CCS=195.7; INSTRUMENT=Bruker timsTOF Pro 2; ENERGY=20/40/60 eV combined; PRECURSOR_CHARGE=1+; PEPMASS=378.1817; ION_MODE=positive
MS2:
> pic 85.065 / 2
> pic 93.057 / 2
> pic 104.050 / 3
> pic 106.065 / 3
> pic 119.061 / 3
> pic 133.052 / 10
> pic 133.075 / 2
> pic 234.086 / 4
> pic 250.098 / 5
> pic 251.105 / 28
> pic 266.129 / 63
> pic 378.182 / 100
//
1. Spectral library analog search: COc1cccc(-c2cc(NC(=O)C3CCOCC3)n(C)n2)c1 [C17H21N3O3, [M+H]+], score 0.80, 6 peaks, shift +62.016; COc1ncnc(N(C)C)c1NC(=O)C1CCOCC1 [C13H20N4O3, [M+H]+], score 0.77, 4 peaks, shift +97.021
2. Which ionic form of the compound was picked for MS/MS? [M+H]+
3. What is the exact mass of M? 377.1739
4. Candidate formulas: C15H28F4NO3P (+0.3 ppm), C14H25ClFN7O2 (+0.5 ppm), C22H23N3O3 (+1.3 ppm); 74 CHNOPSFCl formulas within 10 ppm
5. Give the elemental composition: C22H23N3O3
6. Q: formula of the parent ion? C22H24N3O3+
7. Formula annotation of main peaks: 266.129 C16H16N3O+; 250.098 C15H12N3O+
8. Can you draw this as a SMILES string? COc1ccccc1-c1cc(NC(=O)C2CCOCC2)n(-c2ccccc2)n1
